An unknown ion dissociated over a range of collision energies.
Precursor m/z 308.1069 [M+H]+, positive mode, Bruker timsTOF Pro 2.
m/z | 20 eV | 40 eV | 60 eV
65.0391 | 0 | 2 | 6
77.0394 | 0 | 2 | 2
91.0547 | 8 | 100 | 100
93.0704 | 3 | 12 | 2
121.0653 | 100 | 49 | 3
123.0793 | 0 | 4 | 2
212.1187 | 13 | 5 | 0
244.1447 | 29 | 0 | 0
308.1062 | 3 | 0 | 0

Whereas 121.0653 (C8H9O+) is the most intense fragment under gentle conditions, 91.0547 (C7H7+) prevails under harsh ones.
- Determine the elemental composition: C14H17N3O3S
- Structure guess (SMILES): COc1ccccc1CS(=O)(=O)Cc1nc(C2CC2)n[nH]1
